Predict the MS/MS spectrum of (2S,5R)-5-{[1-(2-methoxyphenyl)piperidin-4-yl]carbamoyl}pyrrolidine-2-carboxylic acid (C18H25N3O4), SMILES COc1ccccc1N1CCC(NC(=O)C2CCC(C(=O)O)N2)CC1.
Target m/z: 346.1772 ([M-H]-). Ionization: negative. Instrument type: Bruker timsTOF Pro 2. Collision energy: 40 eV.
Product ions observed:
# m/e	intensity
96.0455	144
111.0200	165
259.1448	223
285.1123	161
286.1199	722
300.1366	999
300.1712	130
346.1774	330
